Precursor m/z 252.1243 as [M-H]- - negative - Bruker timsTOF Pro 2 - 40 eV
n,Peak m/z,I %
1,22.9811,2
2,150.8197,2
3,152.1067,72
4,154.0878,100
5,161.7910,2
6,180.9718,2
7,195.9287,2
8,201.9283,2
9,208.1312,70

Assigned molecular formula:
C13H19NO4
What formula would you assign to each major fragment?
208.1312 C12H18NO2-; 154.0878 C8H12NO2-; 152.1067 C9H14NO-
Best-matching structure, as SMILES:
C(=O)(O)C1CCN(C(=O)C23CCCC2OCC3)C1
